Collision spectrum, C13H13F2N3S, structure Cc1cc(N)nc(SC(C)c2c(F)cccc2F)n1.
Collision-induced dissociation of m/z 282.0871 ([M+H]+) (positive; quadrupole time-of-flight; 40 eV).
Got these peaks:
144.0398:61 142.0439:999 141.0515:147 125.0172:159 121.0451:96 108.0562:430 101.0391:90 67.0295:67
Ion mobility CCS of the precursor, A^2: 159.5
